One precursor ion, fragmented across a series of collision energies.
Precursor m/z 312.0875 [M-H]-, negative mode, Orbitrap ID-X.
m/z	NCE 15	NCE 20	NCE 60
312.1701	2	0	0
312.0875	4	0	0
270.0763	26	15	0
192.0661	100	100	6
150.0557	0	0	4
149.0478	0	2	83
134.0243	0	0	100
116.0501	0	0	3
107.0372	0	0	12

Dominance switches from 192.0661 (C10H10NO3-) to 134.0243 (C7H4NO2-) across the collision energy range.
What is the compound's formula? C17H15NO5. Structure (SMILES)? CC(=O)Nc1ccc(OC2(C)OC(=O)c3ccccc3O2)cc1. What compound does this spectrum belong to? Parcetasal.
